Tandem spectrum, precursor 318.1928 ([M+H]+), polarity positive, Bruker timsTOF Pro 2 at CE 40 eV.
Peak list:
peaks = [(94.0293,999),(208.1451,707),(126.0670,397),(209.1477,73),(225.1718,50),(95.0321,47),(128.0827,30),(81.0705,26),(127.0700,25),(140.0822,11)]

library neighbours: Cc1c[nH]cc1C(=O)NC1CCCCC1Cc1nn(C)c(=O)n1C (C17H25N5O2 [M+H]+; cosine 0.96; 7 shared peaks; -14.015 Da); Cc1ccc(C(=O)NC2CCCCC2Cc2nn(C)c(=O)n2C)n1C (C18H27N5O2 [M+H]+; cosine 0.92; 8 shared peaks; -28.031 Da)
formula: C16H23N5O2
fragments: 225.1718 C11H21N4O+, 208.1451 C11H18N3O+, 128.0827 C5H10N3O+, 126.0670 C5H8N3O+, 94.0293 C5H4NO+
smiles: Cn1nc(CC2CCCCC2NC(=O)c2cc[nH]c2)n(C)c1=O
